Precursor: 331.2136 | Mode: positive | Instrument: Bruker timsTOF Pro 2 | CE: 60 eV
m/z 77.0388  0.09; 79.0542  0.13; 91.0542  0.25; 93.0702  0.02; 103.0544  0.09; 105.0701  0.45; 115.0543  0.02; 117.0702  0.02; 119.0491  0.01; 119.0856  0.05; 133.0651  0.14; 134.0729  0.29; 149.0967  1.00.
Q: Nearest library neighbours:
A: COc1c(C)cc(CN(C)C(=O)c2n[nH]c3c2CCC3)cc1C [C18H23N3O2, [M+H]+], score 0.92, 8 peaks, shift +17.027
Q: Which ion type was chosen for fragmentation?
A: [M+H]+
Q: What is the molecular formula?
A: C18H26N4O2
Q: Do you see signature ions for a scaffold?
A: 91.0542 = benzyl/tropylium; 77.0388 = phenyl
Q: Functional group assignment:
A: methoxy, urea, benzene ring, imidazole
Q: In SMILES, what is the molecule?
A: COc1c(C)cc(CN(C)C(=O)NCCCn2ccnc2)cc1C
Q: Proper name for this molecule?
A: 3-[3-(1H-imidazol-1-yl)propyl]-1-[(4-methoxy-3,5-dimethylphenyl)methyl]-1-methylurea
